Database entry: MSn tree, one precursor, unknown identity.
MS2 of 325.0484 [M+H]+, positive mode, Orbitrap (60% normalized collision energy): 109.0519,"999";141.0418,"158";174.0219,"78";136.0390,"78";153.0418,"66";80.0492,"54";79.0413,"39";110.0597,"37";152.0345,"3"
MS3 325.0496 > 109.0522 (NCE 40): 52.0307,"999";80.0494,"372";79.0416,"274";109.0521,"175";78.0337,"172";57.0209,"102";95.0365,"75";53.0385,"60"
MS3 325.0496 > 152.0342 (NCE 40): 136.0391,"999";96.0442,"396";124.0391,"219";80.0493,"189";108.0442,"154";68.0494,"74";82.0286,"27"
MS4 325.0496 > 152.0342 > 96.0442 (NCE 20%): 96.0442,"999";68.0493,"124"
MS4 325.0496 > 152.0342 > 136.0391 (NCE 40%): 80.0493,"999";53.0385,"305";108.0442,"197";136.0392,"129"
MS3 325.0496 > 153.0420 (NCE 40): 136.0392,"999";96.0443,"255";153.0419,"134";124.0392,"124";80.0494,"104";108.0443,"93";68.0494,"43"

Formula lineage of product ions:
C13H13N2O6S+ -(C7H6NO5S)-> C6H7NO+
C13H13N2O6S+ -(C6H7NO3S)-> C7H6NO3+ -(C2O2)-> C5H6NO+
C13H13N2O6S+ -(C6H7NO3S)-> C7H6NO3+ -(O)-> C7H6NO2+
C13H13N2O6S+ -(C6H6NO3S)-> C7H7NO3+
Empirical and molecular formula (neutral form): C13H12N2O6S
Structure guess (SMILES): COc1cncc(S(=O)(=O)Nc2ccc(C(=O)O)cc2O)c1
